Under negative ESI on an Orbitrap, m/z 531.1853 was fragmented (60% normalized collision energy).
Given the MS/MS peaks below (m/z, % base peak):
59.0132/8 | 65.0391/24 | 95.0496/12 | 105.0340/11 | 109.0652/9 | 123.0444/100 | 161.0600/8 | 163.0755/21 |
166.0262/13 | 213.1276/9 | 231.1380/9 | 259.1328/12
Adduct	[M+HCOO]-
Formula	C26H30O9
Class	Lipids and lipid-like molecules / Steroids and steroid derivatives
Smiles	OC1C(=O)C2C(C)(C)OC3CC(=O)OCC32C2CCC3(C)C(c4ccoc4)OC(=O)C4OC43C12C
Name	Rutaevin
